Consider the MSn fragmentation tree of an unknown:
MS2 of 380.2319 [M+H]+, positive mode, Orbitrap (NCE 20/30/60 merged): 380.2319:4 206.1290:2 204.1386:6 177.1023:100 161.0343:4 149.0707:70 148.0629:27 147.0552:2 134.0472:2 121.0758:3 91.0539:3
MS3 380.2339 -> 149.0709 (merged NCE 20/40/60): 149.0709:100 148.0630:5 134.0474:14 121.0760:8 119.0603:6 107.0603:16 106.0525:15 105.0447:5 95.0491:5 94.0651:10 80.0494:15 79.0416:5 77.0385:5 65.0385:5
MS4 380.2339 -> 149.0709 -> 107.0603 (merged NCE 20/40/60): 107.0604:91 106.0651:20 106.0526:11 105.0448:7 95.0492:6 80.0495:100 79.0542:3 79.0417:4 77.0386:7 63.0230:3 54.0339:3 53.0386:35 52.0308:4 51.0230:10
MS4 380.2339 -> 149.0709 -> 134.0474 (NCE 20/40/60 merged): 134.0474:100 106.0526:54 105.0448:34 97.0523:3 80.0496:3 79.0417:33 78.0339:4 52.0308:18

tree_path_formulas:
C23H30N3O2+ -(C15H21NO)-> C8H9N2O+ -(C2H2O)-> C6H7N2+
C23H30N3O2+ -(C15H21NO)-> C8H9N2O+ -(CH3)-> C7H6N2O+
Candidate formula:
C23H29N3O2
Output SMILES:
CCN(C)c1ccccc1NC(=O)N1CC2(CCOCC2)C1c1ccccc1
Identify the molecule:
N-{2-[ethyl(methyl)amino]phenyl}-1-phenyl-7-oxa-2-azaspiro[3.5]nonane-2-carboxamide
